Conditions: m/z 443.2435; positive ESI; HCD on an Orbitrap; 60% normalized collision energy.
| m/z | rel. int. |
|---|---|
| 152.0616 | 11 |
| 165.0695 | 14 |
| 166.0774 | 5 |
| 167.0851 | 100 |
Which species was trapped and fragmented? [M+H]+
Formula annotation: C27H30N4O2
Canonical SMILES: O=C(c1cc(C2CCOCC2)ncn1)N1CCN(C(c2ccccc2)c2ccccc2)CC1
